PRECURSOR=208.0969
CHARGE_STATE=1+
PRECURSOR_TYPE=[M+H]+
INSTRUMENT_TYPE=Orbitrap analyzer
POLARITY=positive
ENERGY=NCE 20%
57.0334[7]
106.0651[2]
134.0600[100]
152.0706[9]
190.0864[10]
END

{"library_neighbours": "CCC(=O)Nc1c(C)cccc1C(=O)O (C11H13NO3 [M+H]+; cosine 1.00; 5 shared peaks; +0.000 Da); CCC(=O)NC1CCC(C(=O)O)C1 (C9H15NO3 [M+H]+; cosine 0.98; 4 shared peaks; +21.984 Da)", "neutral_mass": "207.0895", "formula": "C11H13NO3", "fragments": "190.0864 C11H12NO2+, 152.0706 C8H10NO2+, 134.0600 C8H8NO+, 57.0334 C3H5O+", "groups": "carboxylic acid; amide; benzene ring", "smiles": "CCC(=O)Nc1ccc(C)cc1C(=O)O"}
